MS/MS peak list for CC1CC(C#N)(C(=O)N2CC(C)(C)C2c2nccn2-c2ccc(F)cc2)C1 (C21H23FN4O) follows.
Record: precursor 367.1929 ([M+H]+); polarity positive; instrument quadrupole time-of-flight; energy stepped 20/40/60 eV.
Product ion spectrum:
       m/e     Height
=====================
    94.066          2
   109.046         12
   135.049          3
   136.057         12
   189.083          3
   201.082          3
   217.114        100
   229.114          2
   367.193         12
CCS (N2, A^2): 186.7
